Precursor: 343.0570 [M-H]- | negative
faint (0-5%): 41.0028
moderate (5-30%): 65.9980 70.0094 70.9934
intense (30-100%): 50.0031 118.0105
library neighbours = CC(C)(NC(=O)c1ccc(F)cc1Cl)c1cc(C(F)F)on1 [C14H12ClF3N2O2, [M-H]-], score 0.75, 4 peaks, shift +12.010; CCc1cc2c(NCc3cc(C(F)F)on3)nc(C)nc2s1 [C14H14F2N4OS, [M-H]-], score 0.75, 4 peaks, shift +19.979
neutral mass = 344.0642
candidate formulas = C14H14F2N2O4S (+0.1 ppm), C10H18F5O3PS (+2.4 ppm), C13H13FN2O8 (-3.8 ppm), C9H9F5N6O3 (-3.9 ppm), C7H17ClF3N4O4P (+4.3 ppm); 60 CHNOPSFCl formulas within 5 ppm
formula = C14H14F2N2O4S
precursor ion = C14H13F2N2O4S-
fragments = 118.0105 C4H2F2NO-, 70.0094 C3HFN-, 50.0031 C3N-
smiles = O=S(=O)(NCc1cc(C(F)F)on1)c1ccc2c(c1)CCCO2
instrument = Orbitrap ID-X
collision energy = 60% (normalized)
